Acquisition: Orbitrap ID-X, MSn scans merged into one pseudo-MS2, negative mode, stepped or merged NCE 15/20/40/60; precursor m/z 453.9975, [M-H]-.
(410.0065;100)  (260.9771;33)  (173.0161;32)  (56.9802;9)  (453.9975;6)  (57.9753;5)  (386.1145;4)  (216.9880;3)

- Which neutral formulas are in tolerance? C13H15F5NO5PS2 (-0.4 ppm), C22H14ClNO4S2 (-1.1 ppm), C18H10ClN7O2S2 (+4.8 ppm); 173 CHNOPSFCl formulas within 5 ppm
- Empirical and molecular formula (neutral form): C22H14ClNO4S2
- List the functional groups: carboxylic acid, lactam, thioether, benzene ring, furan, aryl chloride
- Output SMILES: c1cc(-c2ccc(Cl)c(C(=O)O)c2)oc1C=C1SC(=S)N(Cc2ccccc2)C1=O
- Identify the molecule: 4E2RCat
